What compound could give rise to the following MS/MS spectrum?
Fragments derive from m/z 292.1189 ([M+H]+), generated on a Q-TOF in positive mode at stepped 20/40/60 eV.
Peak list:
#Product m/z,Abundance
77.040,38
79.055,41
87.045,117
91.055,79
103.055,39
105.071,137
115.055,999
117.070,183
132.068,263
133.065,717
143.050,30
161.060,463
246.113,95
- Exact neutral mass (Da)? 291.1107
- Major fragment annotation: 246.113 C14H16NO3+; 161.060 C10H9O2+; 133.065 C9H9O+; 132.068 C5H10NO3+; 117.070 C9H9+; 115.055 C9H7+; 105.071 C8H9+; 87.045 C4H7O2+
- Fragment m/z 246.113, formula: C14H16NO3+
- What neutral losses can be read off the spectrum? CH2O2 (formic acid (or H2O + CO)) to 246.113
- Assigned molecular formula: C15H17NO5
- SMILES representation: O=C(NC1CC(C(=O)O)c2ccccc21)C1COCCO1
